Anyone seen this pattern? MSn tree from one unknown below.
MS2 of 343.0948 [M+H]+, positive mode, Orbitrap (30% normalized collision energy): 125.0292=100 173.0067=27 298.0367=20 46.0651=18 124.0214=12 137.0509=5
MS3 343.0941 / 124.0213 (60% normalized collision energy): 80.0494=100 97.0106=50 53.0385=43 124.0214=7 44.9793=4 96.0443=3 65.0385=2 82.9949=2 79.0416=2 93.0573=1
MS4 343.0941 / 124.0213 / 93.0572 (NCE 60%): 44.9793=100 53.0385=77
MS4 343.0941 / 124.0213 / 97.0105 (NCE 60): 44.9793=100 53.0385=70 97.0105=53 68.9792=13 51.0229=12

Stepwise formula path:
C15H20FN2O2S2+, minus C9H14FNO2S gives C6H6NS+, minus CHN gives C5H5S+
Give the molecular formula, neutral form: C15H19FN2O2S2. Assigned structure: Cc1cc(S(=O)(=O)NCC(c2ccsc2)N(C)C)ccc1F.
